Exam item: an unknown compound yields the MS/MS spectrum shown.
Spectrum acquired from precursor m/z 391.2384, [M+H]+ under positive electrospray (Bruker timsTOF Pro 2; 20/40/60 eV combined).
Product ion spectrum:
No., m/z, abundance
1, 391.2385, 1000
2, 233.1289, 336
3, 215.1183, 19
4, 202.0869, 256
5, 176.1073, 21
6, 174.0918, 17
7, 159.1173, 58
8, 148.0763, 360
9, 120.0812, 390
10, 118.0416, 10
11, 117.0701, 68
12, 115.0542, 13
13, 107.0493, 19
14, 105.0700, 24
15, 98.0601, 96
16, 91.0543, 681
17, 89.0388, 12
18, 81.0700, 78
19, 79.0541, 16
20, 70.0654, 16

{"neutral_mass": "390.2307", "fragments": "233.1289 C13H17N2O2+; 202.0869 C12H12NO2+; 148.0763 C9H10NO+; 120.0812 C8H10N+; 91.0543 C7H7+", "diagnostic_ions": "91.0543 = benzyl/tropylium", "formula": "C25H30N2O2", "smiles": "CN(C(=O)c1ccc(CN2CCCC2=O)cc1)C1CCCCC1c1ccccc1"}
